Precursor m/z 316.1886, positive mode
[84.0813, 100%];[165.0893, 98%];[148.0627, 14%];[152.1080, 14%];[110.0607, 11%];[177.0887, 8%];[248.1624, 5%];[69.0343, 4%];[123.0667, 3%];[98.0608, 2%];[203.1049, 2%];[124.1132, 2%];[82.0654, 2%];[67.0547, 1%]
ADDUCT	[M+H]+
FORMULA	C15H21N7O
FRAGMENTS	165.0893 C6H9N6+; 148.0627 C6H6N5+; 84.0813 C5H10N+
DIAGNOSTIC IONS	84.0813 = tetrahydropyridinium (piperidine type)
NAME	N6-(1-cyclopropanecarbonylpiperidin-4-yl)-1-methyl-1H-pyrazolo[3,4-d]pyrimidine-4,6-diamine
SMILES	Cn1ncc2c(N)nc(NC3CCN(C(=O)C4CC4)CC3)nc21
INSTRUMENT	Bruker timsTOF Pro 2
COLLISION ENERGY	40 eV
CCS	172.2
